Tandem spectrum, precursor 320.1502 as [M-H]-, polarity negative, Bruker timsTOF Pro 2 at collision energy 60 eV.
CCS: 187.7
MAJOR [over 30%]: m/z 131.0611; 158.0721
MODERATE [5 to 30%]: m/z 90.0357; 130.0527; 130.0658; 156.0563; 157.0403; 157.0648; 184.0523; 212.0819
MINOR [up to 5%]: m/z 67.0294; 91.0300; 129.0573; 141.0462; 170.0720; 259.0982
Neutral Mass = 321.1590
Formula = C18H19N5O
Rdbe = 12
Smiles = Cn1ncc2c1CC(C(=O)Nc1cccc(-c3cn[nH]c3)c1)CC2
